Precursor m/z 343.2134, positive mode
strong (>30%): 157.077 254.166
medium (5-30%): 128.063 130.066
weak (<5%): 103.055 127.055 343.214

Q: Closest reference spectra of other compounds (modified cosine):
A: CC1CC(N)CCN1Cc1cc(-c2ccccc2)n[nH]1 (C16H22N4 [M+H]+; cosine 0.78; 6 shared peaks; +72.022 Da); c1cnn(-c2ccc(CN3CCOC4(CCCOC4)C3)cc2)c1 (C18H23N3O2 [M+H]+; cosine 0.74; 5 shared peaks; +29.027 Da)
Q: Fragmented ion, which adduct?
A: [M+H]+
Q: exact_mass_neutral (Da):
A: 342.2056
Q: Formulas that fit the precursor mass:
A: C19H26N4O2 (+1.6 ppm), C17H31N2O3P (-3.2 ppm), C11H31ClN8S (-5.8 ppm); 33 CHNOPSFCl formulas within 10 ppm
Q: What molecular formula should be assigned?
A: C19H26N4O2
Q: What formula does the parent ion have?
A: C19H27N4O2+
Q: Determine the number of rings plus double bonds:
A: 9
Q: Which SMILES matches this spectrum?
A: CN(CC(=O)O)C1CCCN(Cc2ccc(-n3cccn3)cc2)CC1
Q: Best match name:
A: 2-[methyl(1-{[4-(1H-pyrazol-1-yl)phenyl]methyl}azepan-4-yl)amino]acetic acid
Q: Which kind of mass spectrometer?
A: Bruker timsTOF Pro 2
Q: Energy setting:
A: stepped 20/40/60 eV
Q: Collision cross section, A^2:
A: 180.9
